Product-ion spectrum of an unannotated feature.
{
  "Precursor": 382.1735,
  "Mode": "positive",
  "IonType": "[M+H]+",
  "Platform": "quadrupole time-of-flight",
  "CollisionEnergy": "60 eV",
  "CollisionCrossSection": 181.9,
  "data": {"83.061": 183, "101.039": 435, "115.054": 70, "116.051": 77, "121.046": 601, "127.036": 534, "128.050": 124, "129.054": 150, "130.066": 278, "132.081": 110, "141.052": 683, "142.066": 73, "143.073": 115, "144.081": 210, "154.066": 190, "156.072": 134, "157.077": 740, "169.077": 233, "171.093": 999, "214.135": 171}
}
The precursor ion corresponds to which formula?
C22H22F2N3O+
Assign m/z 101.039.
C8H5+
Which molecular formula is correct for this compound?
C22H21F2N3O
What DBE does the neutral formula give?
13
Tentative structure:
O=C(CCc1cc(F)ccc1F)N1CCN(c2cncc3ccccc23)CC1
